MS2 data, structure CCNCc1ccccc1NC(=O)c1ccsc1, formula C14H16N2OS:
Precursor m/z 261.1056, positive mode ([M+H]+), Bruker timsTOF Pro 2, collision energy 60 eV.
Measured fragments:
ProductMz	abundance	ion
110.990	100	C5H3OS+
77.039	38	C6H5+
132.045	38	C8H6NO+
82.996	28	C4H3S+
104.050	23	C7H6N+
78.036	8
97.011	3
Ion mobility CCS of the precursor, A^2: 160.7
